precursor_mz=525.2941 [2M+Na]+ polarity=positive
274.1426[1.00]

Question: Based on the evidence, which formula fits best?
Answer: C14H21NO3
Question: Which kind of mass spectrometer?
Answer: Bruker timsTOF Pro 2
Question: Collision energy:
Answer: 40 eV
Question: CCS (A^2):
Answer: 232.9
